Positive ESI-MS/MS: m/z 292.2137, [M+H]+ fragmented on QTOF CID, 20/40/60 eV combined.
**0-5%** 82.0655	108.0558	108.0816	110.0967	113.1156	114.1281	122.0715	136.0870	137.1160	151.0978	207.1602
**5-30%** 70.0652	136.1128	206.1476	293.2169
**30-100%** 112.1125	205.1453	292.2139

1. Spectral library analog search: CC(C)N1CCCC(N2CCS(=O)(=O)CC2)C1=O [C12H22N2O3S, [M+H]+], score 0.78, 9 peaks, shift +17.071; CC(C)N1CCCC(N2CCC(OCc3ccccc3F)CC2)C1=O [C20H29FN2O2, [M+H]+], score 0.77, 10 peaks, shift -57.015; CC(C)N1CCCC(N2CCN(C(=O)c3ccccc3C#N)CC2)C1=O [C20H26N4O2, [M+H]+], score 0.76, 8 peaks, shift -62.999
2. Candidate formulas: C15H25N5O (+1.8 ppm), C12H26FN5O2 (-2.2 ppm), C15H33NS2 (+3.4 ppm), C14H30ClN3O (-4.5 ppm), C12H29N5OS (-9.8 ppm); 7 CHNOPSFCl formulas within 10 ppm
3. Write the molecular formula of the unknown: C15H25N5O
4. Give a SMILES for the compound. CC(C)N1CCCC(N2CCC(c3nnc[nH]3)CC2)C1=O
